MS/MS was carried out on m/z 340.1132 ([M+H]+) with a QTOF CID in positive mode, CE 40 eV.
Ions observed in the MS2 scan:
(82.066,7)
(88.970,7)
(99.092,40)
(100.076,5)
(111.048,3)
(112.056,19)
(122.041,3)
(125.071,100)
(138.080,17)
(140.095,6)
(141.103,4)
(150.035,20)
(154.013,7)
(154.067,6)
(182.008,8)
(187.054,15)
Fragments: 150.035 C8H5FNO+, 125.071 C6H9N2O+, 99.092 C5H11N2+
Formula: C15H18FN3O3S
Smiles: CC(C)Cc1noc(CS(=O)CC(=O)Nc2cccc(F)c2)n1
